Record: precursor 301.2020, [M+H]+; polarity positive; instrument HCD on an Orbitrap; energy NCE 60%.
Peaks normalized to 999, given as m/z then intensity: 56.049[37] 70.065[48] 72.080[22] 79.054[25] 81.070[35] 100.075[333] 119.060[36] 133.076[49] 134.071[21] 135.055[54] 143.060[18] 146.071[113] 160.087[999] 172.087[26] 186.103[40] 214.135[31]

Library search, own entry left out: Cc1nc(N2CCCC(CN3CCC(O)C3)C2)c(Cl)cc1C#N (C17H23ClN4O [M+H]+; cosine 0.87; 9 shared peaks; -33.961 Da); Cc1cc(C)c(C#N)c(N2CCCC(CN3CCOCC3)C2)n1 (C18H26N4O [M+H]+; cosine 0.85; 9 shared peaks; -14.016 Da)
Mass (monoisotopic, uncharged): 300.1950
Elemental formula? C17H24N4O
Identify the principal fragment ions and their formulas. 186.103 C11H12N3+, 160.087 C9H10N3+, 146.071 C8H8N3+, 133.076 C8H9N2+, 119.060 C7H7N2+, 100.075 C5H10NO+, 70.065 C4H8N+, 56.049 C3H6N+
SMILES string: C(C1CCCN(c2ccc(C#N)c(C)n2)C1)N1CCOCC1
